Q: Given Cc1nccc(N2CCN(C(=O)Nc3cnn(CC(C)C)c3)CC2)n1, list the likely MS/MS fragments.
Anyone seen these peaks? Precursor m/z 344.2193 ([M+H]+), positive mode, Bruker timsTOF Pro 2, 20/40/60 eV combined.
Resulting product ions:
344.2200  100.0 C17H26N7O+ / 179.1301  68.3 C9H15N4+ / 136.0878  30.1 C7H10N3+ / 205.1093  14.0 C10H13N4O+ / 162.1035  7.5 C9H12N3+ / 95.0613  5.0 C5H7N2+ / 109.0769  3.9 C6H9N2+ / 166.0985  3.7 C8H12N3O+ / 93.0457  3.6 C5H5N2+ / 163.1001  3.3 / 110.0356  2.8 C4H4N3O+ / 110.0730  2.7 C5H8N3+ / 122.0725  2.2 C6H8N3+
CCS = 184.2
